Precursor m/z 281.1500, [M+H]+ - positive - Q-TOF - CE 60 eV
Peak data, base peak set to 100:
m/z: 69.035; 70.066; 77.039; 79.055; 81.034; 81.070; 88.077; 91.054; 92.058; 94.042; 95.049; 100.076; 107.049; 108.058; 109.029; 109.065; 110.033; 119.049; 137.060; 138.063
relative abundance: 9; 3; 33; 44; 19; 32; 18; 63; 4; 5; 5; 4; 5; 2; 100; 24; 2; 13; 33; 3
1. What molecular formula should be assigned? C14H20N2O4
2. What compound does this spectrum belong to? N-[2-(morpholin-4-yl)-2-oxoethyl]-3-(propan-2-yl)furan-2-carboxamide
3. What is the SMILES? CC(C)c1ccoc1C(=O)NCC(=O)N1CCOCC1
